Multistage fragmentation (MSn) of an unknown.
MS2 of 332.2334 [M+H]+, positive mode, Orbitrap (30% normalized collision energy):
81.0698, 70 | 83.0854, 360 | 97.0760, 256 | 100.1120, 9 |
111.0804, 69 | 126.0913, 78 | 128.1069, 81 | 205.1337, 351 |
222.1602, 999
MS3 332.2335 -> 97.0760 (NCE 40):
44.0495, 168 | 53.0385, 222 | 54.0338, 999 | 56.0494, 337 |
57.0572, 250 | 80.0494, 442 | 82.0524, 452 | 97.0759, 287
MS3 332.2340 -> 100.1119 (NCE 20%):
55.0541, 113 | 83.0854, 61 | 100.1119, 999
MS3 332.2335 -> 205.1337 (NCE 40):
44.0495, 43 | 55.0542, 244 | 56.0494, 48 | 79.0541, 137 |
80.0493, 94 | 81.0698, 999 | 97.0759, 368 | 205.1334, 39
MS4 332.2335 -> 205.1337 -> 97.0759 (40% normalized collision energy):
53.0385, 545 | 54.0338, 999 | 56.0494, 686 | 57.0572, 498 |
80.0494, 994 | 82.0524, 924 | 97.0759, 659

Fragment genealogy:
C19H30N3O2+ -(C14H21NO2)-> C5H9N2+
C19H30N3O2+ -(C13H16N2O2)-> C6H14N+
C19H30N3O2+ -(C7H13NO)-> C12H17N2O+ -(C7H8O)-> C5H9N2+
Formula: C19H29N3O2. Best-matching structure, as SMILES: O=C(CC1CCCC1)NC1CCC(c2nc(CC3CC3)no2)CC1.
